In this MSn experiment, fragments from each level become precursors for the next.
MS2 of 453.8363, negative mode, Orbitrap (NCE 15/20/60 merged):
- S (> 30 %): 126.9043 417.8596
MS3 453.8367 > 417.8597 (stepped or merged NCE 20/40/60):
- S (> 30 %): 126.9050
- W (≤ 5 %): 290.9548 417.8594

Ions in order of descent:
C12H7ClI2N- -(ClH)-> C12H6I2N-
Ion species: [M+Cl]-. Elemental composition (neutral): C12H7I2N. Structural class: Organoheterocyclic compounds > Indoles and derivatives. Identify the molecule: 3,6-Diiodo-9H-carbazole. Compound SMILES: Ic1ccc2[nH]c3ccc(I)cc3c2c1.
